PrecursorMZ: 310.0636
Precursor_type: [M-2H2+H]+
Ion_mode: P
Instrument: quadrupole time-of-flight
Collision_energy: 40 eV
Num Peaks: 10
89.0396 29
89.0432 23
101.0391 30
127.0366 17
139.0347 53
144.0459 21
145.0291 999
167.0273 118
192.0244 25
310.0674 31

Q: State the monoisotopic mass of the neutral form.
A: 313.0885
Q: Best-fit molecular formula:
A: C16H15N3O2S
Q: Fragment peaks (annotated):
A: 167.0273 C7H7N2OS+, 145.0291 C9H5O2+
Q: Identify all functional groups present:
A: amide, tertiary amine, benzene ring, furan, thiazole
Q: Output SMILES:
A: CN1CCc2nc(NC(=O)c3cc4ccccc4o3)sc2C1
